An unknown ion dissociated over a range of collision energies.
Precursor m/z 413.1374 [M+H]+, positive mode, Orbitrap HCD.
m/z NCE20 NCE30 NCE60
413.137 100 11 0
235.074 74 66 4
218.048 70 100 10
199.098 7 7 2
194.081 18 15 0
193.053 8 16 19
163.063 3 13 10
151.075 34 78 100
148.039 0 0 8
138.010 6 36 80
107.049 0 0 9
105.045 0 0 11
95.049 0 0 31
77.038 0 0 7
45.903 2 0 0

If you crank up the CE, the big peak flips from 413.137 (C21H22ClN4O3+) to 151.075 (C9H11O2+).
Formula: C21H21ClN4O3
Smiles: COc1ccc(CC(=O)NN=Cc2c(C)nn(-c3ccccc3)c2Cl)cc1OC
